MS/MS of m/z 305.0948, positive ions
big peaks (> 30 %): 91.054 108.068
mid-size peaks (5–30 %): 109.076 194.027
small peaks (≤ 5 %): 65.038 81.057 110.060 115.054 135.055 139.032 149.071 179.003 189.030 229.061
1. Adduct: [M+H]+
2. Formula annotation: C15H16N2O3S
3. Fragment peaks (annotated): 109.076 C6H9N2+; 108.068 C6H8N2+; 91.054 C7H7+
4. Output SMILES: Cc1ccnc(NC(=O)CS(=O)(=O)Cc2ccccc2)c1
5. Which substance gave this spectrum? N-(4-Methyl-pyridin-2-yl)-2-phenylmethanesulfonyl-acetamide
6. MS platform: Orbitrap ID-X
7. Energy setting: NCE 60
